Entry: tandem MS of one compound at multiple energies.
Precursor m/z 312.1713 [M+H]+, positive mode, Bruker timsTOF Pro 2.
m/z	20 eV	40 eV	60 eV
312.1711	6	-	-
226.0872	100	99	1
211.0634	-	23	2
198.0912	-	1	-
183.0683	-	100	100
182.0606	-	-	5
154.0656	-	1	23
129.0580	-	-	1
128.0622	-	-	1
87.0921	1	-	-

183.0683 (C12H9NO+) becomes the base peak at high energy, while 226.0872 (C14H12NO2+) holds that role at low energy.
FRAGMENTS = 226.0872 C14H12NO2+, 211.0634 C13H9NO2+, 183.0683 C12H9NO+, 154.0656 C11H8N+
FORMULA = C18H21N3O2
SMILES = c1cc(Nc2ccccc2C(=O)N2CCC(N)C2)cc(OC)c1
